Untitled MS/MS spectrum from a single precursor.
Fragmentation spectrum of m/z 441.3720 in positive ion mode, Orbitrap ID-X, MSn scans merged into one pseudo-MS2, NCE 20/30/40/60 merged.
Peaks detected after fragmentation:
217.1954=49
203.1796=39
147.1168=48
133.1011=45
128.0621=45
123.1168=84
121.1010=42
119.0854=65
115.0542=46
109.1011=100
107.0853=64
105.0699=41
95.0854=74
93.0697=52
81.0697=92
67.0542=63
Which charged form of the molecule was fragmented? [M+H-2H2O]+. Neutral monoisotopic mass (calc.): 476.3866. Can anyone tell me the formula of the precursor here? C30H49O2+. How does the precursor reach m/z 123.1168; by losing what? C21H34O2. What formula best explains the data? C30H52O4. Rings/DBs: 5. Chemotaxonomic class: Prenol lipids / Triterpenoids. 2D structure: CC(C)=CCCC(C)(O)C1CCC2(C)C1C(O)CC1C3(C)CCC(O)C(C)(C)C3C(O)CC12C. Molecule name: Protopanaxatriol.
